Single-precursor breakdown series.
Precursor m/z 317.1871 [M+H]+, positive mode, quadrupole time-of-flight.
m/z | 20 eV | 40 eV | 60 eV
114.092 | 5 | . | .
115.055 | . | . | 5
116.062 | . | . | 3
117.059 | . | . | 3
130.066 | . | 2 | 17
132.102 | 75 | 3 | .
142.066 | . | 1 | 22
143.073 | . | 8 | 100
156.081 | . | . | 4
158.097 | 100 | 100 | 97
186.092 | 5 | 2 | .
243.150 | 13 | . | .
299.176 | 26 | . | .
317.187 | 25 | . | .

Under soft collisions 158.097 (C11H12N+) leads; under hard collisions 143.073 (C10H9N+) leads.
What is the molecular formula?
C18H24N2O3
Canonical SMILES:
CCc1cccc2c(CC(=O)N(CC)CC(C)C(=O)O)c[nH]c12
